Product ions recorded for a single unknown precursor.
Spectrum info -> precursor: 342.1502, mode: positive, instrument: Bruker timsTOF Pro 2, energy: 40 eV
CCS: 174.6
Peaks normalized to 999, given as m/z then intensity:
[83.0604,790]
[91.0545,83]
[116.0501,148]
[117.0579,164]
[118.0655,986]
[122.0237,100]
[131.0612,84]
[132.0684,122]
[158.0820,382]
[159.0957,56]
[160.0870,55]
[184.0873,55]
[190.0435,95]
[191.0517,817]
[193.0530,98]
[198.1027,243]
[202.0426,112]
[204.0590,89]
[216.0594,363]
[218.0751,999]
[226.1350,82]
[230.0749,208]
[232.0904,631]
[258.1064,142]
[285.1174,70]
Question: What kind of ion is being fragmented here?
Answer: [M+H]+
Question: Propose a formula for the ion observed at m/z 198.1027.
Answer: C12H12N3+
Question: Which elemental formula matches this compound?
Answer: C16H19N7S
Question: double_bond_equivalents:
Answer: 11
Question: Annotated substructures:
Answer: thioether; benzene ring
Question: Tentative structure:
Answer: c1ccc(-c2nnc(SC(C)c3nnnn3C)n2CC=C)c(C)c1
